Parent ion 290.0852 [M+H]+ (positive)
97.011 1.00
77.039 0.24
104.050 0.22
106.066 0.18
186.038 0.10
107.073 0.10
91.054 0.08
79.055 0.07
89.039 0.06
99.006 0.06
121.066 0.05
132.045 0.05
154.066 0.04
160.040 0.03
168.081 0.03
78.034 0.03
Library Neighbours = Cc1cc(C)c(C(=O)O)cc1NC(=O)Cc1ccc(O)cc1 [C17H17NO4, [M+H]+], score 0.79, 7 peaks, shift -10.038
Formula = C15H15NO3S
Precursor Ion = C15H16NO3S+
Fragments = 104.050 C7H6N+, 97.011 C5H5S+, 77.039 C6H5+
Groups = ester; amide; methoxy; benzene ring; thiophene
Smiles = COC(=O)c1ccc(C)c(NC(=O)Cc2ccsc2)c1
Instrument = Bruker timsTOF Pro 2
Collision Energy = 60 eV
Ccs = 168.0
